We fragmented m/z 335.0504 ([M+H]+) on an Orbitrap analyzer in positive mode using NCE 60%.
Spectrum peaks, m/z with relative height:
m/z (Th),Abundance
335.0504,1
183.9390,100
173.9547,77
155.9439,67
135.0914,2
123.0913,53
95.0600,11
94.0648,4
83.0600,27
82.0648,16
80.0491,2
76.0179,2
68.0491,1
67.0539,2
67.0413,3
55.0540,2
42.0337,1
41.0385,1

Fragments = 183.9390 C6H3BrNO+; 155.9439 C5H3BrN+; 123.0913 C7H11N2+
Formula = C14H15BrN4O
Rdbe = 9
Smiles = C1(Cn2ccnc2C)CN(C(=O)c2cncc(Br)c2)C1
